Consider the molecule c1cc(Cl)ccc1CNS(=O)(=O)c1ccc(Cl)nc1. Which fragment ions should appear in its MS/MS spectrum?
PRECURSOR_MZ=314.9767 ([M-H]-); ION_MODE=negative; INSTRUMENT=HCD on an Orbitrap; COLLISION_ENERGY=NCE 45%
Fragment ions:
[63.962,12%] "O2S-" | [64.970,100%] "HO2S-" | [111.000,3%] "C6H4Cl-" | [111.995,70%] "C5H3ClN-" | [125.998,2%] | [127.006,2%] | [127.990,3%] | [155.985,3%] | [158.954,3%] | [175.957,47%] "C5H3ClNO2S-" | [314.976,11%] "C12H9Cl2N2O2S-"
